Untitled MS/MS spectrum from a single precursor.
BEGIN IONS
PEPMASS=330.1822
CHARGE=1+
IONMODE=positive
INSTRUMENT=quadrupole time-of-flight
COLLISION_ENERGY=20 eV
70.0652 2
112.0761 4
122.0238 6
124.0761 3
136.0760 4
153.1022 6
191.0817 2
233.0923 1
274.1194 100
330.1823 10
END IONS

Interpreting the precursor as [M+H]+ gives M = 330.1822 - 1.0073, i.e. 329.1749 Da.
How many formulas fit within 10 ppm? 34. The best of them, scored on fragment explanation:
C11H23N9OS +0.9 ppm, 93%
C9H25FN7O3P +2.6 ppm, 85%
C18H23N3O3 +3.0 ppm, 100%
C13H24ClN7O +5.6 ppm, 96%
Scoring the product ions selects C18H23N3O3 (mass error +3.0 ppm, RDBE 9).
Taking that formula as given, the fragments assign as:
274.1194 C14H16N3O3+, loss of butene (C4H8)
153.1022 C8H13N2O+, loss of C10H11NO2
136.0760 C8H10NO+, loss of C10H14N2O2
124.0761 C7H10NO+, loss of C11H14N2O2
122.0238 C6H4NO2+, loss of C12H20N2O
112.0761 C6H10NO+, loss of C12H14N2O2
Our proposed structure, Cc1cc(C2CCCN2C(=O)c2ccc(OCC(C)C)nc2)on1, matches the formula C18H23N3O3.
